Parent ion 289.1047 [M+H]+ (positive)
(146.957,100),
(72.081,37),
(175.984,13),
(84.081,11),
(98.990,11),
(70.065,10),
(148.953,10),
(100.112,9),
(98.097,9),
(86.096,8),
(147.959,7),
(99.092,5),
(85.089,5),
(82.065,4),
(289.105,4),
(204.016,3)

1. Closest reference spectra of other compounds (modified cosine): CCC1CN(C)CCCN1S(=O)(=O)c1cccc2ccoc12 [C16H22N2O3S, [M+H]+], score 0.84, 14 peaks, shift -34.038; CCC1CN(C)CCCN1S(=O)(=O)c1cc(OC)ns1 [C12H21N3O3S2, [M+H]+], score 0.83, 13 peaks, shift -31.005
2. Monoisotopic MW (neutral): 288.0966
3. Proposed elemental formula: C12H20N2O2S2
4. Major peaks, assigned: 175.984 C5H6NO2S2+; 146.957 C4H3O2S2+; 100.112 C6H14N+; 98.097 C6H12N+; 86.096 C5H12N+; 84.081 C5H10N+; 72.081 C4H10N+; 70.065 C4H8N+
5. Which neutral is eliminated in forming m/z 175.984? C7H15N
6. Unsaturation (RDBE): 4
7. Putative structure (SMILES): CCC1CN(C)CCCN1S(=O)(=O)c1cccs1
8. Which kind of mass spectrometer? Bruker timsTOF Pro 2
9. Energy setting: 40 eV
10. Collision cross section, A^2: 157.8
